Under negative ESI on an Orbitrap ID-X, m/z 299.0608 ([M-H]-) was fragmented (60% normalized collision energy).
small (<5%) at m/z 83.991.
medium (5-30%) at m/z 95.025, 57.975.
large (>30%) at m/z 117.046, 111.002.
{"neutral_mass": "300.0681", "precursor_ion": "C14H11N4O2S-", "formula": "C14H12N4O2S", "rdbe": "11", "groups": "nitrile; carbamate; thioether; benzene ring; pyrimidine", "smiles": "N#Cc1cccc(NC(=O)OCCSc2ncccn2)c1"}
